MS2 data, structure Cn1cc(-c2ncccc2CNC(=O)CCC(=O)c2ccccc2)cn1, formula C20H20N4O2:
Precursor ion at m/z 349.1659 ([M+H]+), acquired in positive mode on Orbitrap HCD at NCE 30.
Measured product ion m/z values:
strong:
161.0598 [C10H9O2+] / 172.0870 [C10H10N3+] / 189.1136 [C10H13N4+] / 349.1659 [C20H21N4O2+]
medium:
160.0870 [C9H10N3+] / 190.0976
weak:
105.0336 [C7H5O+] / 131.0604 [C8H7N2+] / 133.0649 [C9H9O+] / 145.0761 [C9H9N2+]
